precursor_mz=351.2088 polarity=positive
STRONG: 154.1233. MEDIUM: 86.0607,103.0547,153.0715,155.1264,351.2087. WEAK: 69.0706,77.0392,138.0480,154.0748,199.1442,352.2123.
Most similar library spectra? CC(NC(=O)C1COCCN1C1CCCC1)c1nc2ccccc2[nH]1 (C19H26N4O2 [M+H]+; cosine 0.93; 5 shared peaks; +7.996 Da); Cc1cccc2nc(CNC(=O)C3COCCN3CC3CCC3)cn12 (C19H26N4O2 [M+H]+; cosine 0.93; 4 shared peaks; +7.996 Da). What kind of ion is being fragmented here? [M+H]+. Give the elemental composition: C19H27FN2O3. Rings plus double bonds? 7. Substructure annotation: amide, methoxy, tertiary amine, benzene ring, morpholine, aryl fluoride. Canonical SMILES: COc1cccc(F)c1C(C)NC(=O)C1COCCN1CC1CCC1. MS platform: Bruker timsTOF Pro 2. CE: stepped 20/40/60 eV. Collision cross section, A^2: 184.8.
